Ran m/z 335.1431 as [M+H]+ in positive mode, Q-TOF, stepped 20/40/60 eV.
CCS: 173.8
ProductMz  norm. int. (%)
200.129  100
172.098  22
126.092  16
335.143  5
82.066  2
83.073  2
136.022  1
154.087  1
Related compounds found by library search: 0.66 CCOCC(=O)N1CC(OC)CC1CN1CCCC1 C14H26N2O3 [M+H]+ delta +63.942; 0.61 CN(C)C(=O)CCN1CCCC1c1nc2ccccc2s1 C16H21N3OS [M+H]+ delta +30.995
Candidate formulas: C17H22N2O3S (+2.1 ppm), C13H21F2N4O2P (-3.6 ppm), C15H24FO5P (+3.8 ppm), C10H23FN2O9 (-8.8 ppm); 63 CHNOPSFCl formulas within 10 ppm
Elemental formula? C17H22N2O3S
Compound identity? ethyl 3-[2-(1,3-benzothiazol-2-yl)pyrrolidin-1-yl]-2-hydroxy-2-methylpropanoate
Identify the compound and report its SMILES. CCOC(=O)C(C)(O)CN1CCCC1c1nc2ccccc2s1
